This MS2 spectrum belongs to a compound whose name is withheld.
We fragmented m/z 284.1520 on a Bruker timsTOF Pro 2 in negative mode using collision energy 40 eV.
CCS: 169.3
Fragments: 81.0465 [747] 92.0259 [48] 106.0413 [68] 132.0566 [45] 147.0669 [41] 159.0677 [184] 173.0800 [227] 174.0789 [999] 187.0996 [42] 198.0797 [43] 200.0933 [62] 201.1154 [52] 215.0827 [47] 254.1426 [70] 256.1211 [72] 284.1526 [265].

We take [M-H]-, so the intact neutral weighs 284.1520 + 1.0073 = 285.1593 Da.
Within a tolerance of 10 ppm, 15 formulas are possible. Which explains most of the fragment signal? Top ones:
C15H19N5O +1.1 ppm, 92%
C13H24N3O2P -4.7 ppm, 86%
C14H24ClN3O -5.3 ppm, 80%
Alternative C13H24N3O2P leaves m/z 147.0669 unexplained; C15H19N5O annotates it as C7H7N4-.
We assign C15H19N5O, which fits the MS/MS peaks best (+1.1 ppm; RDBE = 9).
Formulas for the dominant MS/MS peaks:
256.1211 C13H14N5O-, loss of ethylene (C2H4)
254.1426 C14H16N5-, loss of formaldehyde (CH2O)
201.1154 C11H13N4-, loss of C4H5NO
200.0933 C10H10N5-, loss of C5H8O
174.0789 C8H8N5-, loss of C7H10O
159.0677 C8H7N4-, loss of C7H11NO
106.0413 C5H4N3-, loss of C10H14N2O
92.0259 C4H2N3-, loss of C11H16N2O
81.0465 C4H5N2-, loss of C11H13N3O
Suggested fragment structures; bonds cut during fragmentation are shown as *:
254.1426 *CC(Nc1cncc(-n2ccnc2C)n1)C(*)C1CC1
200.0933 *CC(*)Nc1cncc(-n2ccnc2C)n1
174.0789 *Nc1cncc(-n2ccnc2C)n1
159.0677 *c1cncc(-n2ccnc2C)n1
Our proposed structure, Cc1nccn1-c1cncc(NC2CCOC2C2CC2)n1, matches the formula C15H19N5O.
